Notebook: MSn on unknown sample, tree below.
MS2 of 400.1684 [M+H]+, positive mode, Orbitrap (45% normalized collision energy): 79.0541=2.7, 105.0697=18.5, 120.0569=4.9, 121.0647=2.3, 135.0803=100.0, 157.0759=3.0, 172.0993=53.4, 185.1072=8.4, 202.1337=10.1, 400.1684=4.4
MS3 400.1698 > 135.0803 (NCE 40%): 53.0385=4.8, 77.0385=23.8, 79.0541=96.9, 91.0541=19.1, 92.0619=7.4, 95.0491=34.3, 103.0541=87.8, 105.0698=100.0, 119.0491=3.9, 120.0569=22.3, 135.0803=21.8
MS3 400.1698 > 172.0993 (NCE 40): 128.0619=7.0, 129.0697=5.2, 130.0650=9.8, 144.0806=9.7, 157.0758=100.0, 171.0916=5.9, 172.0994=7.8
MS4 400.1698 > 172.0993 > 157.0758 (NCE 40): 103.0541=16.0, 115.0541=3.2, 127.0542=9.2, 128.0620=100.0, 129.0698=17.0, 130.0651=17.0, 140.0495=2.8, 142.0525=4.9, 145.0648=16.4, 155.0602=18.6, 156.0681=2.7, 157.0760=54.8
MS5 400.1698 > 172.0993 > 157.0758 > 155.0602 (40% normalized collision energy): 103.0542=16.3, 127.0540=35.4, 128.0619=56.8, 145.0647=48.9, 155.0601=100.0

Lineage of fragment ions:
C21H26N3O3S+ -(C12H15N3O2S)-> C9H11O+
C21H26N3O3S+ -(C10H14NO3S)-> C11H12N2+ -(CH3)-> C10H9N2+ -(H2)-> C10H7N2+
Formula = C21H25N3O3S
Smiles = COc1ccc(CCS(=O)(=O)NCCc2ccc(-c3ccnn3C)cc2)cc1
